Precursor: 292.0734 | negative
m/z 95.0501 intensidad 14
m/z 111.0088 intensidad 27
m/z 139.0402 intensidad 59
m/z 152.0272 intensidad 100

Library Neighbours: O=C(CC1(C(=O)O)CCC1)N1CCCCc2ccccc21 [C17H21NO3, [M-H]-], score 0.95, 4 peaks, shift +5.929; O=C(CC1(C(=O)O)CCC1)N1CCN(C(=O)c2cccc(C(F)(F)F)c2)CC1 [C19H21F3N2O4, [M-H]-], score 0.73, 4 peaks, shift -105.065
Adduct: [M-H]-
Candidate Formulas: C16H11N3O3 (+2.2 ppm), C15H16ClNO3 (-4.1 ppm), C8H15N5O5S (+4.4 ppm); 41 CHNOPSFCl formulas within 10 ppm
Formula: C15H16ClNO3
Fragments: 152.0272 C8H7ClN-; 139.0402 C7H7O3-; 111.0088 C5H3O3-; 95.0501 C6H7O-
Smiles: O=C(CC1(C(=O)O)CCC1)N1CCc2ccc(Cl)cc21
Instrument: Bruker timsTOF Pro 2
Collision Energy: 20 eV
Ccs: 179.8
